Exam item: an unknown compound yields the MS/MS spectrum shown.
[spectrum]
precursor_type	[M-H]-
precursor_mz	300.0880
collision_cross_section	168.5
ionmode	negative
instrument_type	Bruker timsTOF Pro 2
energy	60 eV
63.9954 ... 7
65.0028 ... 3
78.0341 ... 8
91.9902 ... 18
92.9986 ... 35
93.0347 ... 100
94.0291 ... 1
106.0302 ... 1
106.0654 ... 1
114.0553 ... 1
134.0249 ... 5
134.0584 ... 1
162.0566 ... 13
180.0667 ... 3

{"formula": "C16H15NO5", "smiles": "O=C(O)C1CCCN1C(=O)c1ccc(Oc2ccccc2)o1", "name": "1-(5-phenoxyfuran-2-carbonyl)pyrrolidine-2-carboxylic acid"}
